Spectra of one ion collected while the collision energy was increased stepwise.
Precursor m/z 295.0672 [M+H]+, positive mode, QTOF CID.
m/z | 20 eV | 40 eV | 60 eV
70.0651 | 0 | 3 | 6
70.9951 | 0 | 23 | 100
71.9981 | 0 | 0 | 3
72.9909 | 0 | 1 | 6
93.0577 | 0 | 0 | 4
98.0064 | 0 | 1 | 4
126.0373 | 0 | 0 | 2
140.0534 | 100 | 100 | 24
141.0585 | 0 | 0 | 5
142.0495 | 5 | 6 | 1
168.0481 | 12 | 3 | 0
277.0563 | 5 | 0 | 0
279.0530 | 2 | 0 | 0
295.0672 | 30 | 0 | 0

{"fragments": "168.0481 C8H10NOS+; 140.0534 C7H10NS+", "formula": "C14H15ClN2OS", "smiles": "CC(C)c1nc(CC(=O)Nc2cccc(Cl)c2)cs1"}
